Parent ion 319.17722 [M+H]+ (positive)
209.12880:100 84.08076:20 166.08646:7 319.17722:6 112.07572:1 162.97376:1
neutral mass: 318.1692
formula: C16H22N4O3
fragments: 209.12880 C11H17N2O2+, 166.08646 C9H12NO2+, 84.08076 C5H10N+
smiles: Cc1ccc(OC2CCCN(C(=O)C3CC(=O)N(C)C3)C2)nn1
instrument: Orbitrap ID-X
collision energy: 20% (normalized)
